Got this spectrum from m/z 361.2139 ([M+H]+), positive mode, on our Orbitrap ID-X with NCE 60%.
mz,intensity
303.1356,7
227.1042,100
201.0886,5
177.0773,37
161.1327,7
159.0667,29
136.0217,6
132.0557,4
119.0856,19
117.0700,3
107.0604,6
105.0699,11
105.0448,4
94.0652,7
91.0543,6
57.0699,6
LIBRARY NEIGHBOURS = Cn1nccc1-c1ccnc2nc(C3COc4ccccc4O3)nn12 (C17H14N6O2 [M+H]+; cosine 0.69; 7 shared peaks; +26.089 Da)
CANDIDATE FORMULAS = C10H29FN8O3S (-0.3 ppm), C21H24N6 (+1.1 ppm), C12H30ClFN6O3 (+4.0 ppm), C11H30FN6O4P (+4.5 ppm); 20 CHNOPSFCl formulas within 5 ppm
FORMULA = C21H24N6
FRAGMENTS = 227.1042 C11H11N6+, 119.0856 C9H11+, 105.0699 C8H9+
SMILES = CC(C)Cc1ccc(C(C)c2nc3nccc(-c4ccnn4C)n3n2)cc1
